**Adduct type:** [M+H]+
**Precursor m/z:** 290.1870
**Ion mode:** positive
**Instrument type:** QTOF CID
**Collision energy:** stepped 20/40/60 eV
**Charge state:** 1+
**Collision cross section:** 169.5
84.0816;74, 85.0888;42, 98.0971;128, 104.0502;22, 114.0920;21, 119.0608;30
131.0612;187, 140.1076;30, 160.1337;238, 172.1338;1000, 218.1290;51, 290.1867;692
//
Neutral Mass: 289.1790
Precursor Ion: C16H24N3O2+
Formula: C16H23N3O2
Smiles: c1cccc2[nH]c(CN3CC(COC)OC(C)(C)C3)nc12
